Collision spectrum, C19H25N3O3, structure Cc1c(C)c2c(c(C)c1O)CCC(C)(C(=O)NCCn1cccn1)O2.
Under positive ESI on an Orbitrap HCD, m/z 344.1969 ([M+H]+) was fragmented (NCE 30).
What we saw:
30-100%:
112.076 [C6H10NO+], 205.122 [C13H17O2+]
5-30%:
72.044 [C3H6NO+], 165.091 [C10H13O2+], 166.098 [C8H12N3O+], 191.107 [C12H15O2+], 276.160 [C16H22NO3+]
0-5%:
179.085, 180.113 [C9H14N3O+], 206.093 [C10H12N3O2+], 246.106
